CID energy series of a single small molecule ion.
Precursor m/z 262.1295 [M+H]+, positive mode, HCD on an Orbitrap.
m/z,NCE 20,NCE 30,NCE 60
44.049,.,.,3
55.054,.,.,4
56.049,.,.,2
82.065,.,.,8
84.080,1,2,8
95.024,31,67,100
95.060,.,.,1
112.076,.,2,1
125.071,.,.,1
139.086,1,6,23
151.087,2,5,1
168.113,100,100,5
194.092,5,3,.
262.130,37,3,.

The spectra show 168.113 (C8H14N3O+) as the strongest signal at low energy, with 95.024 (C4H3N2O+) taking its place at high energy.
- Predicted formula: C12H15N5O2
- Which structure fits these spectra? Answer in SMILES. Cc1noc(C2CCCN(C(=O)c3cn[nH]c3)C2)n1
